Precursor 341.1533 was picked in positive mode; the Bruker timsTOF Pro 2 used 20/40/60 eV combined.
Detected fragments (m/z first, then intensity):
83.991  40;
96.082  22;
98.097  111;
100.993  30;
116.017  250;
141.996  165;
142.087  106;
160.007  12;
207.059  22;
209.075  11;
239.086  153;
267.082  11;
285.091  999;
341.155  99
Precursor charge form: [M+H]+
Neutral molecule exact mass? 340.1457
Main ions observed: 285.091 C12H17N2O4S+; 141.996 C5H4NO2S+; 116.017 C4H6NOS+
Which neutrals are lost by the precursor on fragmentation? C4H8 (butene) to 285.091
MolecularFormula: C16H24N2O4S
Total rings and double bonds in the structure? 6
functional_groups: ester, amide, methoxy, piperidine
Identify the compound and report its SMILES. CC1CCCN(C(=O)c2cc(OC)ns2)C1C(=O)OC(C)(C)C
State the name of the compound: tert-butyl 1-(3-methoxy-1,2-thiazole-5-carbonyl)-3-methylpiperidine-2-carboxylate
